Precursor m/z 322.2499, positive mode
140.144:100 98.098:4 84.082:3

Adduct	[M+H]+
Candidate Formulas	C16H36NO3P (-2.0 ppm), C18H31N3O2 (+3.1 ppm), C15H35N3O2S (-7.4 ppm), C11H28FN9O (+7.9 ppm), C13H29F2N7 (-8.2 ppm); 10 CHNOPSFCl formulas within 10 ppm
Formula	C18H31N3O2
Fragments	140.144 C9H18N+; 98.098 C6H12N+; 84.082 C5H10N+
Groups	amide; tertiary amine; piperidine; furan
Smiles	CCCCN1CCCCC1C(=O)NCC(c1ccco1)N(C)C
Name	1-butyl-N-[2-(dimethylamino)-2-(furan-2-yl)ethyl]piperidine-2-carboxamide
Instrument	Bruker timsTOF Pro 2
Collision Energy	40 eV
Ccs	182.5
